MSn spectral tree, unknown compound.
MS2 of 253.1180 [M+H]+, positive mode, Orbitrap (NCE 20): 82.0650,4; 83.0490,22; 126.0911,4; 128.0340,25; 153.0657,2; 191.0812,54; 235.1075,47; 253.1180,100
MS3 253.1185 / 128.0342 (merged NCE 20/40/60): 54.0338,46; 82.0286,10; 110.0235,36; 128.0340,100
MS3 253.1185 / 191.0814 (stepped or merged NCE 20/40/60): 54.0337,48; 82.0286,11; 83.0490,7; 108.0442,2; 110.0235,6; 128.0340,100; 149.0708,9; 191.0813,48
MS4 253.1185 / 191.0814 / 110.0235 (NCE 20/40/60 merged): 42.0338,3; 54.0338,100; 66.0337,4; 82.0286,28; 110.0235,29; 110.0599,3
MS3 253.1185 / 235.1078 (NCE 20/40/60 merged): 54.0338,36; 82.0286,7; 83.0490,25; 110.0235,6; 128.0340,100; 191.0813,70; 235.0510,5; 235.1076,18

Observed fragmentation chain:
C12H17N2O4+, minus C2H6O2 gives C10H11N2O2+, minus C5H7N gives C5H4NO2+
C12H17N2O4+, minus H2O gives C12H15N2O3+
{"formula": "C12H16N2O4", "smiles": "C(=O)(O)CC1CCN(C(=O)c2coc(C)n2)CC1"}
